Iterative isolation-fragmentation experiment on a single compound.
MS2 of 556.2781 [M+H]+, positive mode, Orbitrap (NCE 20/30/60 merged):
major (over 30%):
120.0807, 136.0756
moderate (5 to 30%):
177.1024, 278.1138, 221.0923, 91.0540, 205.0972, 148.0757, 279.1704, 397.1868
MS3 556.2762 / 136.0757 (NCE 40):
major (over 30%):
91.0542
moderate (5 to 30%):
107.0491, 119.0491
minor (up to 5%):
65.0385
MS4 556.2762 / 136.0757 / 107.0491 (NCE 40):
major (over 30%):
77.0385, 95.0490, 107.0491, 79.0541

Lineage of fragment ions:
C28H38N5O7+, minus C20H28N4O6 gives C8H10NO+, minus CH3N gives C7H7O+
Formula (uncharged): C28H37N5O7
Which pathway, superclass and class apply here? Amino acids and Peptides; Small peptides; Tripeptides
Compound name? Leu-enkephalin
Q: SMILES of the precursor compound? CC(C)CC(NC(=O)C(Cc1ccccc1)NC(=O)CNC(=O)CNC(=O)C(N)Cc1ccc(O)cc1)C(=O)O
